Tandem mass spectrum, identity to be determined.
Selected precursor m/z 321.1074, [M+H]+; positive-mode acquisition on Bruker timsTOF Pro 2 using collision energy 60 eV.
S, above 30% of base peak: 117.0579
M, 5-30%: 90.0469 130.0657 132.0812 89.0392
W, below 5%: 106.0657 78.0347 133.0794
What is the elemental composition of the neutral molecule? C16H17FN2O2S
What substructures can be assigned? sulfonamide, benzene ring, pyridine, aryl fluoride
Assigned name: 3-fluoro-5-methyl-N-{[1-(pyridin-2-yl)cyclopropyl]methyl}benzene-1-sulfonamide
Structure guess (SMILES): Cc1cc(F)cc(S(=O)(=O)NCC2(c3ccccn3)CC2)c1
